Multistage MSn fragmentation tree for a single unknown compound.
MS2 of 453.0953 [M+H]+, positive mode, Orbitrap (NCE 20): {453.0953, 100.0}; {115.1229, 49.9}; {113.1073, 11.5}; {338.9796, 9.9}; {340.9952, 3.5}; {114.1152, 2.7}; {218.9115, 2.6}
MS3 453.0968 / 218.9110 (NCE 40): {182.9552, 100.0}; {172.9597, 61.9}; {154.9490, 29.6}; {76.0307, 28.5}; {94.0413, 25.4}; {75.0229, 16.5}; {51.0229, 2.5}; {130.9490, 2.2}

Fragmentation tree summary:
C19H26BrN4O2S+, minus C13H22N4 gives C6H4BrO2S+
Q: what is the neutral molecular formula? C19H25BrN4O2S. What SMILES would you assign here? CCN1CCN(C(CNS(=O)(=O)c2ccc(Br)cc2)c2cccnc2)CC1.
